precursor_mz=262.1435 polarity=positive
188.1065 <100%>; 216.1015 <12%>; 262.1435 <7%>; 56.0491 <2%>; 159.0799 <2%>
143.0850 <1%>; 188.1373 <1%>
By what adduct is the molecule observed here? [M+H]+. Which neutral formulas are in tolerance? C15H19NO3 (-1.0 ppm), C9H20N5O2P (+2.9 ppm), C8H19N7OS (-3.7 ppm); 7 CHNOPSFCl formulas within 5 ppm. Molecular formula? C15H19NO3. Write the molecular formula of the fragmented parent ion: C15H20NO3+. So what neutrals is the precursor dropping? C2H6O (ethanol) to 216.1015. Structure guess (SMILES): CCOC(=O)CN1C(=O)CC(c2ccccc2)C1C. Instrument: Orbitrap ID-X. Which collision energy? 20% (normalized).
